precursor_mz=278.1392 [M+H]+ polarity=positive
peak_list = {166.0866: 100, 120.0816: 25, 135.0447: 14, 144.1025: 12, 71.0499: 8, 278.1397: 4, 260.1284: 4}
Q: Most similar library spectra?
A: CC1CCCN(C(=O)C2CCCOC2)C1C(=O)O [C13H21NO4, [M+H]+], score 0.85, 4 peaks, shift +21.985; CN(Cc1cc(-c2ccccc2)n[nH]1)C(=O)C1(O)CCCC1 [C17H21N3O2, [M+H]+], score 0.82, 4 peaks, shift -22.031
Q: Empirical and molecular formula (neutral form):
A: C15H19NO4
Q: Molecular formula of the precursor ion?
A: C15H20NO4+
Q: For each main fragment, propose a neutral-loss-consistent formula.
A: 260.1284 C15H18NO3+, 166.0866 C9H12NO2+, 144.1025 C7H14NO2+, 135.0447 C8H7O2+, 120.0816 C8H10N+, 71.0499 C4H7O+
Q: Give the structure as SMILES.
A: c1cccc(C(C(=O)O)N(C)C(=O)CC2CCCO2)c1
Q: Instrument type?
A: Bruker timsTOF Pro 2
Q: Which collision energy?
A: 20 eV
Q: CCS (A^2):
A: 162.9
